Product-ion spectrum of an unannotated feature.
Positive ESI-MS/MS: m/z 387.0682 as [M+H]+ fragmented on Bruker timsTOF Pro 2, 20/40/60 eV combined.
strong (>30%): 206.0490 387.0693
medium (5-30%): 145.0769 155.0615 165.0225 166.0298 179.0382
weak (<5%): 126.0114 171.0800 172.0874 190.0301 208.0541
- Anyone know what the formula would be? C18H15ClN4O2S
- What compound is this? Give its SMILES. Cc1cc(NS(=O)(=O)c2cccc(CC#N)c2)n(-c2cccc(Cl)c2)n1
